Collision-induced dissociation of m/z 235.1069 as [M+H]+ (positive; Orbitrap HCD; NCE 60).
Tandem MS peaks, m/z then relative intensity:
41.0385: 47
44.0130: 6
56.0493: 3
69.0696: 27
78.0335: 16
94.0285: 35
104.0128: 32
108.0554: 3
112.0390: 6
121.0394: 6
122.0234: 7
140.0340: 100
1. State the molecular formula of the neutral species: C12H14N2O3
2. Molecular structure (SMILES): CC1(NC(=O)c2cccc(C(=O)O)n2)CCC1
